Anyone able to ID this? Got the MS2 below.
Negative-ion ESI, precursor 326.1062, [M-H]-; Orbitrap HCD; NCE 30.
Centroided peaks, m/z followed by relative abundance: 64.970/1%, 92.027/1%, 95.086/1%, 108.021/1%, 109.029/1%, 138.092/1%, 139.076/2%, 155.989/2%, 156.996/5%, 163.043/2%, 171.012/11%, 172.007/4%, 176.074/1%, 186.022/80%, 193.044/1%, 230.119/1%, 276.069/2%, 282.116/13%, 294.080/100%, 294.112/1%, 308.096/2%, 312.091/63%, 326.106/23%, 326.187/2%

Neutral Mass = 327.1140
Precursor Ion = C15H20NO5S-
Fragments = 312.091 C14H18NO5S-; 294.080 C14H16NO4S-; 282.116 C14H20NO3S-; 186.022 C7H8NO3S-; 171.012 C7H7O3S-
Neutral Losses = CH4O (methanol) to 294.080; CO2 (carbon dioxide) to 282.116
Formula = C15H21NO5S
Rdbe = 6
Groups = carboxylic acid; methoxy; sulfonamide; benzene ring; piperidine
Smiles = COc1cccc(S(=O)(=O)N2CCC(CCC(=O)O)CC2)c1
